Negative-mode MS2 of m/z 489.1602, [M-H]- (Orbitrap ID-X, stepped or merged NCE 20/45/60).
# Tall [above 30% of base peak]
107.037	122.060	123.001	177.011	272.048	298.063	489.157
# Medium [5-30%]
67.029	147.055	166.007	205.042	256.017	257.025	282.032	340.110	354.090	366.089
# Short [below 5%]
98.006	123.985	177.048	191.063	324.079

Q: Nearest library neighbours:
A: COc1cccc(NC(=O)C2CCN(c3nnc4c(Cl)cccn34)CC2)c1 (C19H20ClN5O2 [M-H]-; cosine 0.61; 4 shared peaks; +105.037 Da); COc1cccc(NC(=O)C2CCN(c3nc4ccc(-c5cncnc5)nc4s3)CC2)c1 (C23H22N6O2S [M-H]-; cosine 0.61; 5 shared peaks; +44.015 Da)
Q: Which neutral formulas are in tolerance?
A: C26H26N4O4S (0.0 ppm), C27H27F4O2P (-2.0 ppm), C30H18N8 (+4.1 ppm); 189 CHNOPSFCl formulas within 5 ppm
Q: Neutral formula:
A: C26H26N4O4S
Q: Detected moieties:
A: amide, methoxy, benzene ring, piperidine, thiophene, pyrimidine
Q: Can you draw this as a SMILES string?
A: COc1cccc(NC(=O)C2CCCN(c3nc4ccsc4c(=O)n3-c3cccc(OC)c3)C2)c1
Q: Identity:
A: N-(3-METHOXYPHENYL)-1-[3-(3-METHOXYPHENYL)-4-OXO-3H,4H-THIENO[3,2-D]PYRIMIDIN-2-YL]PIPERIDINE-3-CARBOXAMIDE
